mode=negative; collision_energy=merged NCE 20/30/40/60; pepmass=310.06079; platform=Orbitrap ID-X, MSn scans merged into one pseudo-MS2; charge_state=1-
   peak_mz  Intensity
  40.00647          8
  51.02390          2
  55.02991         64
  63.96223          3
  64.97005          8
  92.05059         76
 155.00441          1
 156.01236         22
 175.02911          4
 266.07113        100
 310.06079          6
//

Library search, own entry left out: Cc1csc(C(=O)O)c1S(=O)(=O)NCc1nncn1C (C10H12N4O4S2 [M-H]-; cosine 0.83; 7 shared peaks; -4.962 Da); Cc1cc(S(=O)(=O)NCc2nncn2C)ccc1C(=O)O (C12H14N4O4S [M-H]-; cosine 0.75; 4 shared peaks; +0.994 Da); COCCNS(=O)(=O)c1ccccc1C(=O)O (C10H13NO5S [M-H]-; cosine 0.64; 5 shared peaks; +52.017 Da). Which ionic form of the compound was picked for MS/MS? [M-H]-. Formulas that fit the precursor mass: C8H17ClF3N3O2S (-0.5 ppm), C11H13N5O4S (-2.4 ppm), C9H7F2N9O2 (-3.2 ppm); 32 CHNOPSFCl formulas within 5 ppm. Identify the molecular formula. C11H13N5O4S. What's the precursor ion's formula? C11H12N5O4S-. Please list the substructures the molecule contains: carboxylic acid; sulfonamide; pyridine. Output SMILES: Cc1ncc(S(=O)(=O)NCc2nncn2C)cc1C(=O)O.
